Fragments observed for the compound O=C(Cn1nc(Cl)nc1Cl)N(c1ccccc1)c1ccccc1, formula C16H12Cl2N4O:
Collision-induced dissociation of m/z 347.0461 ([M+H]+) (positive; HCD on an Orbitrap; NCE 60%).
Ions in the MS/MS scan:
masses = [88.9896,104.0490,132.0439,167.0725,169.0882,180.0804,182.0960,193.0883]
heights = [27,37,20,100,55,80,100,23]
label = ["","C7H6N+","C8H6NO+","C12H9N+","C12H11N+","C13H10N+","C13H12N+","C14H11N+"]
